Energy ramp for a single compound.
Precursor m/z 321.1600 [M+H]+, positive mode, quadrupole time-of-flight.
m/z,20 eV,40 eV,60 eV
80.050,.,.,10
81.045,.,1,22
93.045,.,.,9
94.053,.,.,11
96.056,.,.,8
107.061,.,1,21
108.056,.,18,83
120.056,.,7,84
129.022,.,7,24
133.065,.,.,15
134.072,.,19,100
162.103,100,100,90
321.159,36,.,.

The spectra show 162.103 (C9H12N3+) as the strongest signal at low energy, with 134.072 (C7H8N3+) taking its place at high energy.
{"fragments": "162.103 C9H12N3+; 134.072 C7H8N3+; 129.022 C5H6ClN2+; 120.056 C6H6N3+; 108.056 C5H6N3+; 107.061 C6H7N2+; 94.053 C5H6N2+; 81.045 C4H5N2+", "formula": "C15H21ClN6", "name": "N-[(4-chloro-1-methyl-1H-pyrazol-3-yl)methyl]-N-methyl-1-(pyridazin-3-yl)piperidin-3-amine", "smiles": "C1CCC(N(C)Cc2nn(C)cc2Cl)CN1c1cccnn1"}
